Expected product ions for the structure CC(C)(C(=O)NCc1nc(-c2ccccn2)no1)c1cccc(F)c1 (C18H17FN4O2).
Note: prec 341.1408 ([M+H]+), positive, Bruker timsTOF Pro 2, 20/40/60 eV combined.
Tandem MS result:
high (> 30 %): m/z 109.045 [C7H6F+]; 137.077 [C9H10F+]; 177.078; 341.142 [C18H18FN4O2+]
mid (5–30 %): m/z 120.056 [C6H6N3+]; 148.051
low (≤ 5 %): m/z 78.034 [C5H4N+]; 83.030; 105.045
CCS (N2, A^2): 174.7
